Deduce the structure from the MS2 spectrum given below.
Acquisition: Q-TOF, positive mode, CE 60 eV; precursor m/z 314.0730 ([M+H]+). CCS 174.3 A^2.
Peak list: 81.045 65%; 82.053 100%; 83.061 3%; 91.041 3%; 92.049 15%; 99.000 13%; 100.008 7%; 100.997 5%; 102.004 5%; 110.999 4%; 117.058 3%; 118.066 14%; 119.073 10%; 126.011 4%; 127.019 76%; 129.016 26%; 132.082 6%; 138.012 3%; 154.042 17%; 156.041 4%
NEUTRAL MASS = 313.0652
PRECURSOR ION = C13H17ClN3O2S+
FRAGMENTS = 154.042 C8H9ClN+, 132.082 C9H10N+, 126.011 C6H5ClN+, 119.073 C8H9N+, 118.066 C8H8N+, 92.049 C6H6N+, 82.053 C4H6N2+, 81.045 C4H5N2+
FORMULA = C13H16ClN3O2S
RDBE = 7
GROUPS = aniline nitrogen, sulfonamide, benzene ring, pyrazole, aryl chloride
NAME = N-(4-chlorophenyl)-1-methyl-N-(propan-2-yl)-1H-pyrazole-4-sulfonamide
SMILES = CC(C)N(c1ccc(Cl)cc1)S(=O)(=O)c1cnn(C)c1
